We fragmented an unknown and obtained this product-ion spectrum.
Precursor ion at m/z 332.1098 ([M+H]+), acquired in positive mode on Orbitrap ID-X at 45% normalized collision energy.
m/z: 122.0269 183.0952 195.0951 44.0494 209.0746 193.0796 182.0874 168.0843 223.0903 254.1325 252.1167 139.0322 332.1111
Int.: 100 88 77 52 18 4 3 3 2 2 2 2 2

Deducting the [M+H]+ adduct from the precursor gives 332.1098 - 1.0073 = 331.1025 Da.
Of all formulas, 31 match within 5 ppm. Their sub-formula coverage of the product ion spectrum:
C13H21N3O3S2 +0.3 ppm, 100%
C12H23ClFNO4S +1.5 ppm, 94%
C8H16F3N7O2S -3.9 ppm, 99%
Of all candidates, C13H21N3O3S2 explains the product ions best (+0.3 ppm, RDBE 5).
Breaking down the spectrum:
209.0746 C10H13N2OS+, loss of C3H9NO2S
195.0951 C10H15N2S+, loss of C3H7NO3S
183.0952 C9H15N2S+, loss of C4H7NO3S
122.0269 C3H8NO2S+, loss of C10H14N2OS
44.0494 C2H6N+, loss of C11H16N2O3S2
Fragment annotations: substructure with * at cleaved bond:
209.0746 *C(=O)Nc1nc2c(s1)CC(CC)CC2
183.0952 *Nc1nc2c(s1)CC(CC)CC2
122.0269 *CN(C)S(C)(=O)=O
Everything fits CCC1CCc2nc(NC(=O)CN(C)S(C)(=O)=O)sc2C1, a C13H21N3O3S2 molecule.
